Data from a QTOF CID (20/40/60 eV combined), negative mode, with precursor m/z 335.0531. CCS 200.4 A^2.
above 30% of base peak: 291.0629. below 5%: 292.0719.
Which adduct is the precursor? [M-H]-. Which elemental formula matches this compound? C15H16N2O3S2. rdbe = 9. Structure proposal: Cc1csc(C2(NC(=O)c3ccc(C(=O)O)s3)CCCC2)n1.
